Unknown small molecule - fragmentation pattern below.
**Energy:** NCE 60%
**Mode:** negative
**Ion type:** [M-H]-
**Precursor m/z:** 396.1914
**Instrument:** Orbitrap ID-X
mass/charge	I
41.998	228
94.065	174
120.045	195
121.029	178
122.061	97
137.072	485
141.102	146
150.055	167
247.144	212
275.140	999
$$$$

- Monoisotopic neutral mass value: 397.2002
- Identify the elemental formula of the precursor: C22H26N3O4-
- What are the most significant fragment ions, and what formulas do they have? 275.140 C15H19N2O3-; 137.072 C7H9N2O-; 41.998 CNO-
- Give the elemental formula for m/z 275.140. C15H19N2O3-
- Determine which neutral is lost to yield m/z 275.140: C7H7NO
- Which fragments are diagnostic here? 41.998 = cyanate
- What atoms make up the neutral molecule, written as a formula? C22H27N3O4
- RDBE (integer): 11
- Which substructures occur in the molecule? amide; benzene ring; piperidine
- Structure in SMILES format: Cc1cc(C)c(C(=O)N2CCC(CC(=O)NCc3ccc4c(c3)OCO4)CC2)[nH]1
- Substance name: N-[(2H-1,3-BENZODIOXOL-5-YL)METHYL]-2-[1-(3,5-DIMETHYL-1H-PYRROLE-2-CARBONYL)PIPERIDIN-4-YL]ACETAMIDE
